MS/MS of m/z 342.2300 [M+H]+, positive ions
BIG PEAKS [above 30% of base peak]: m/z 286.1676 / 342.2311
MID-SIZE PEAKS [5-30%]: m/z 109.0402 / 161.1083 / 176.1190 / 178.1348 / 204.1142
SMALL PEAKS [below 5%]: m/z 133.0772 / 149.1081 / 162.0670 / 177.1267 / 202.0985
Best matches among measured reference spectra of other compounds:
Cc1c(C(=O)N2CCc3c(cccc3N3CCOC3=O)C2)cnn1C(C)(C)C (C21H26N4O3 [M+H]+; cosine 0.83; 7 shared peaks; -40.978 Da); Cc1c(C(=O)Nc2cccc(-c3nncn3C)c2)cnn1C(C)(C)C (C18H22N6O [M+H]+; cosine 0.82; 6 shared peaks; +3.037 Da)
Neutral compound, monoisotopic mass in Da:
341.2216
Based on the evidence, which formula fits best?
C19H27N5O
Top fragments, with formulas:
286.1676 C15H20N5O+; 204.1142 C11H14N3O+; 178.1348 C10H16N3+; 176.1190 C10H14N3+; 161.1083 C10H13N2+; 149.1081 C9H13N2+; 133.0772 C8H9N2+; 109.0402 C5H5N2O+
Structure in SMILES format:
Cc1cc(C(=O)NCc2ccnc(N3CCCC3)c2)nn1C(C)(C)C
Instrument:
Bruker timsTOF Pro 2
Energy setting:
stepped 20/40/60 eV
